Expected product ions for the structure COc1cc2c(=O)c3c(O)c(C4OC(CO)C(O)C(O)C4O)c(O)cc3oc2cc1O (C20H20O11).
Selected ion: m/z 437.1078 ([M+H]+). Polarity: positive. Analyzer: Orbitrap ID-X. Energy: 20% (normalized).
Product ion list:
strong (>30%): 287.0551 [C15H11O6+] 317.0655 [C16H13O7+] 341.0653 [C18H13O7+] 371.0756 [C19H15O8+] 383.0758 [C20H15O8+] 401.0863 [C20H17O9+] 419.0967 [C20H19O10+]
medium (5-30%): 275.0550 [C14H11O6+] 299.0547 [C16H11O6+] 353.0653 [C19H13O7+] 365.0649 [C20H13O7+]
